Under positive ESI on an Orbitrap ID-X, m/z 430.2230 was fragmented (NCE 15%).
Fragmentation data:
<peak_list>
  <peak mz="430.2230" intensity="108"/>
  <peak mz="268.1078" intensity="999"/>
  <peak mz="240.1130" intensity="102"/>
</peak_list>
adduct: [M+H]+
neutral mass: 429.2165
candidate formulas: C17H28F5N5O2 (-1.4 ppm), C25H27N5O2 (-1.8 ppm), C21H36Cl2F3N (-4.6 ppm); 48 CHNOPSFCl formulas within 5 ppm
formula: C25H27N5O2
fragments: 268.1078 C15H14N3O2+; 240.1130 C14H14N3O+
smiles: CCCc1nnc(-c2cc3ccccc3n2CC(=O)N2CCN(c3ccccc3)CC2)o1
